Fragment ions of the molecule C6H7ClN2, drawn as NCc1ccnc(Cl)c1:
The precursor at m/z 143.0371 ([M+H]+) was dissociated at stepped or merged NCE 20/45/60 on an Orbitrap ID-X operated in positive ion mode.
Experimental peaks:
Major [over 30%]: [114.011 [C5H5ClN+] 143.037 [C6H8ClN2+]]
Moderate [5 to 30%]: [72.984 78.034 [C5H4N+] 80.049 [C5H6N+] 90.034 [C6H4N+] 99.000 107.060 [C6H7N2+] 126.011 [C6H5ClN+]]
Minor [up to 5%]: [51.023 63.023 [C5H3+] 91.042 [C6H5N+] 108.068 [C6H8N2+]]
